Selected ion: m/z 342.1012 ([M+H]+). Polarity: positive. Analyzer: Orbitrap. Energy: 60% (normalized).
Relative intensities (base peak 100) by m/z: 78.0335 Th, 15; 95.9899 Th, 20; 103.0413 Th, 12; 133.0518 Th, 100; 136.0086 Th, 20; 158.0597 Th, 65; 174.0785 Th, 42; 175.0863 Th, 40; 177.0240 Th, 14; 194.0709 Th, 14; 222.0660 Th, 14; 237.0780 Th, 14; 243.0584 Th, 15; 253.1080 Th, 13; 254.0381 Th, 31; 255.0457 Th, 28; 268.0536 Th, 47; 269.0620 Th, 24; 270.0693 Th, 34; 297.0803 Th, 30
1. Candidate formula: C16H15N5O2S
2. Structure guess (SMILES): COc1ccc(-c2ccnn2-c2ccc(SCC(N)=O)nn2)cc1
